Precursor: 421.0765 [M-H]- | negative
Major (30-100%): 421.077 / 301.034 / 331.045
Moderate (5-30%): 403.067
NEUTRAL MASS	422.0849
CANDIDATE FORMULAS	C19H15ClN8S (+2.1 ppm), C19H18O11 (-2.7 ppm), C29H11FN2O (-4.2 ppm), C15H21Cl2FN6OS (-4.9 ppm); 139 CHNOPSFCl formulas within 5 ppm
FORMULA	C19H18O11
PRECURSOR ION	C19H17O11-
NP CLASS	Shikimates and Phenylpropanoids / Xanthones / Plant xanthones
GROUPS	phenol, alcohol, benzene ring
SMILES	O=c1c2cc(O)c(O)cc2oc2cc(O)c(C3OC(CO)C(O)C(O)C3O)c(O)c12
NAME	Mangiferin
REPORTED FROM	Mangifera indica, Salacia reticulata and 96 more
INSTRUMENT	Orbitrap ID-X
COLLISION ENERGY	NCE 20
